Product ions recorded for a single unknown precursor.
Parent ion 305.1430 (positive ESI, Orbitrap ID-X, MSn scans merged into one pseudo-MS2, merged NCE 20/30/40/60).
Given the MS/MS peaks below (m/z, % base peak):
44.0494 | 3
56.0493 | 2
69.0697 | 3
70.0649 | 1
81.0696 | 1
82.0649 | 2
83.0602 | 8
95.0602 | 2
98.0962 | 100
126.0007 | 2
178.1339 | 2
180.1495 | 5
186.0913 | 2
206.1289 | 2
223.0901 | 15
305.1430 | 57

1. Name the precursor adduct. [M+H]+
2. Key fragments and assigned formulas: 223.0901 C11H15N2OS+, 98.0962 C6H12N+, 83.0602 C4H7N2+
3. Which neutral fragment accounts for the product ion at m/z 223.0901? C4H6N2
4. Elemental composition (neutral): C15H20N4OS
5. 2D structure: Cc1nccn1CC1CCN(C(=O)Nc2cccs2)CC1
